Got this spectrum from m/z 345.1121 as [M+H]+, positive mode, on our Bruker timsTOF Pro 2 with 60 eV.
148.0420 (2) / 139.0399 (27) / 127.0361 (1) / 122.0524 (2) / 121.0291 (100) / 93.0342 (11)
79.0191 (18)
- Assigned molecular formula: C14H20N2O6S
- Looking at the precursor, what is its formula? C14H21N2O6S+
- Note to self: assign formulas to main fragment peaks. 139.0399 C7H7O3+, 121.0291 C7H5O2+, 93.0342 C6H5O+, 79.0191 C5H3O+
- Propose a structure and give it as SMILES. Cc1oc(CN(C)C(=O)C2CCCN2S(C)(=O)=O)cc1C(=O)O
